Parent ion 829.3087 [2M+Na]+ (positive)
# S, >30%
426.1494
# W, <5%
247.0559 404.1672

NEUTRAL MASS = 403.1595
FORMULA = C22H23F2NO4
INSTRUMENT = Bruker timsTOF Pro 2
COLLISION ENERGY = 40 eV
CCS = 277.4
